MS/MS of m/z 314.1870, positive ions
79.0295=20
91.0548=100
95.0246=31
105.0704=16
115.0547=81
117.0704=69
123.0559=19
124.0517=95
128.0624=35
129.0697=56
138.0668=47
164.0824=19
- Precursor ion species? [M+H]+
- Enter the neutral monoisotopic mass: 313.1790
- Formula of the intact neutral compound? C18H23N3O2
- Write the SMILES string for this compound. CCOc1cc(N2CCC(c3ccccc3)C(CO)C2)ncn1
- Which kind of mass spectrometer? Bruker timsTOF Pro 2
- Which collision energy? 60 eV
- Collision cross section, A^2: 177.1
